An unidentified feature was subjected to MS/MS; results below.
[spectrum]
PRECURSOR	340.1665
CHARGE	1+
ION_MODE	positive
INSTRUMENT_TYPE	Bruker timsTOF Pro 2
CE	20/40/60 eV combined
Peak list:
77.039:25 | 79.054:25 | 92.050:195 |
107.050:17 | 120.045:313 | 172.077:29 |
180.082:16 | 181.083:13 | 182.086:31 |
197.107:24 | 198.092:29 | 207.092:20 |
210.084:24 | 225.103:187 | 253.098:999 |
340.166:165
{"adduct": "[M+H]+", "formula": "C19H21N3O3", "name": "5-methyl-N-[2-methyl-5-(morpholine-4-carbonyl)phenyl]pyridine-3-carboxamide", "smiles": "c1c(C(=O)N2CCOCC2)ccc(C)c1NC(=O)c1cncc(C)c1"}
